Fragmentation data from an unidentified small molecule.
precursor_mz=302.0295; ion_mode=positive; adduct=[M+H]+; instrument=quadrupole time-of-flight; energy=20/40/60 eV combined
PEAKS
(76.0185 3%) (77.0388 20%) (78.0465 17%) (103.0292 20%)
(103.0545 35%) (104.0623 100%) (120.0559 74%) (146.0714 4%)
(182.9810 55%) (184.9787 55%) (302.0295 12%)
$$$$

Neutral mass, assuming [M+H]+: 302.0295 - 1.0073 = 301.0222 Da.
Allowing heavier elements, C14H12BrN3 fits at +2.5 ppm (RDBE 10).
Consistent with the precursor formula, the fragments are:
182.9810 C8H8Br+, loss of C6H5N3
120.0559 C6H6N3+, loss of C8H7Br
104.0623 C8H8+, loss of C6H5BrN3
103.0545 C8H7+, loss of C6H6BrN3
103.0292 C6H3N2+, loss of C8H10BrN
78.0465 C6H6+, loss of C8H7BrN3
77.0388 C6H5+, loss of C8H8BrN3; phenyl
It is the C14H12BrN3 compound drawn as N(c1ccc(C#N)cn1)C(C)c1ccccc1Br.
